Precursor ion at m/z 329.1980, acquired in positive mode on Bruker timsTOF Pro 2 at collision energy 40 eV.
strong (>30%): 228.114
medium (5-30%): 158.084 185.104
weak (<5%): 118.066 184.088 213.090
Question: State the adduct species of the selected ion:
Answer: [M+H]+
Question: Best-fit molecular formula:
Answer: C18H24N4O2
Question: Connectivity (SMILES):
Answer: Cc1nccn1-c1ccc(C(C)NC(=O)N2CCCC2CO)cc1
